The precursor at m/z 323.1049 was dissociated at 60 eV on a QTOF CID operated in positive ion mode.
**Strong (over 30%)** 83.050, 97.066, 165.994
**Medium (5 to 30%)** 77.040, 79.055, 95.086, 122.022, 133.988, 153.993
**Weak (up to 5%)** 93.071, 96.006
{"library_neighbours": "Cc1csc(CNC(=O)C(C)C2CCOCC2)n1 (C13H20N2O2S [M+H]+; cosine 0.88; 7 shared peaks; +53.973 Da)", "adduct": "[M+H]+", "formula": "C13H17F3N2O2S", "precursor_ion": "C13H18F3N2O2S+", "smiles": "N(Cc1nc(C(F)(F)F)cs1)C(=O)C(C)C1CCOCC1"}
